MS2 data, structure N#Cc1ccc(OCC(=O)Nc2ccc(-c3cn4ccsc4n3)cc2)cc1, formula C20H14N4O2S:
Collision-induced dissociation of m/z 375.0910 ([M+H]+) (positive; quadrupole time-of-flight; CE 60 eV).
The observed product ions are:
131.062 33 C8H7N2+
146.060 34
171.056 53
175.033 46
187.034 91
188.041 349
200.037 133
201.048 125 C11H9N2S+
213.048 203
214.050 335
215.052 525
228.059 492 C12H10N3S+
229.055 137
242.039 35 C12H8N3OS+
256.055 999 C13H10N3OS+
258.052 82
